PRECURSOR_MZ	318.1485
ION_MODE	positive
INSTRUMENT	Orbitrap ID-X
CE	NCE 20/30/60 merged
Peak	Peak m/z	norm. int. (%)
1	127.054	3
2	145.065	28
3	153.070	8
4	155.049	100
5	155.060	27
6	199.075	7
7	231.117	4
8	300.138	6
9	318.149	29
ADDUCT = [M+H]+
FORMULA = C21H19NO2
SMILES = O=C(c1ccc2ccccc2c1)N1CCOC(c2ccccc2)C1
